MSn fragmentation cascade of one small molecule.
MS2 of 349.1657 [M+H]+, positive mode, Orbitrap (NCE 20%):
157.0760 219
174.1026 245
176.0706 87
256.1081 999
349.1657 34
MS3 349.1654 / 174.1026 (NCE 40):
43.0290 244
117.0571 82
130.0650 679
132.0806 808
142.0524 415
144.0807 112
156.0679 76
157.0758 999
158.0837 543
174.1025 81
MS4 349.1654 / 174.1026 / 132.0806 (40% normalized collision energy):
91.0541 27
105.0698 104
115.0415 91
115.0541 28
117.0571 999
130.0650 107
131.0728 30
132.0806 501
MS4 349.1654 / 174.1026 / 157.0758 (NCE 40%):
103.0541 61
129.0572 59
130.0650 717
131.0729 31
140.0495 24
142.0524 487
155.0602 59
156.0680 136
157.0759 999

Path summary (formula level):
C20H21N4O2+, minus C10H9NO2 gives C10H12N3+, minus CH2N2 gives C9H10N+
C20H21N4O2+, minus C10H9NO2 gives C10H12N3+, minus H3N gives C10H9N2+
- Empirical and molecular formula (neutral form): C20H20N4O2
- SMILES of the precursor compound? Cc1[nH]c2ccccc2c1C=NNC(=O)CCC(=O)Nc1ccccc1
